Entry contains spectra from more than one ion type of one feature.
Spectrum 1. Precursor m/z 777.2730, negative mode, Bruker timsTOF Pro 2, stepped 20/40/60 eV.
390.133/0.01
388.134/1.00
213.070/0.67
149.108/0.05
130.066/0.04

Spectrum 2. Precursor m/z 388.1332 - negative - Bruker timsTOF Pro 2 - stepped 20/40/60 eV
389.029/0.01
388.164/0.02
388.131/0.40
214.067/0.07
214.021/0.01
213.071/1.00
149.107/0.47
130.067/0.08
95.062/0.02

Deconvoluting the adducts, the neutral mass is 389.1401 from 777.2730 as [2M-H]-, 389.1405 from 388.1332 as [M-H]-.
{"formula": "C19H23N3O4S", "fragments": "from the [M-H]- precursor, 149.107 C9H13N2-; 130.067 C9H8N-", "smiles": "CCc1nc(S(=O)(=O)N2Cc3ccccc3CC2C(=O)O)cn1CC1CC1"}
